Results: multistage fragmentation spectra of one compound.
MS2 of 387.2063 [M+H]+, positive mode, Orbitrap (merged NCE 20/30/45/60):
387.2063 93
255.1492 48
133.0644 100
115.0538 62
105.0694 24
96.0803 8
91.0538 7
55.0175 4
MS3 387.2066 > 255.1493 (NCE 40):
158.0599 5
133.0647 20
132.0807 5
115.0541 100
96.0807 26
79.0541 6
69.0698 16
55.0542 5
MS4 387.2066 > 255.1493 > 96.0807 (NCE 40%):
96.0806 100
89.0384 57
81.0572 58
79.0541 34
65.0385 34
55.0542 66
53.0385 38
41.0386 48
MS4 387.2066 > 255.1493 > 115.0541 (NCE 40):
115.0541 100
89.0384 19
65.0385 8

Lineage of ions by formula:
C25H27N2O2+ -(C9H8O)-> C16H19N2O+ -(C10H9NO)-> C6H10N+
C25H27N2O2+ -(C9H8O)-> C16H19N2O+ -(C7H12N2O)-> C9H7+
Which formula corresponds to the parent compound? C25H26N2O2. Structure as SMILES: CCC(CC)(C1=NC2c3ccccc3CC2O1)C1=NC2c3ccccc3CC2O1.
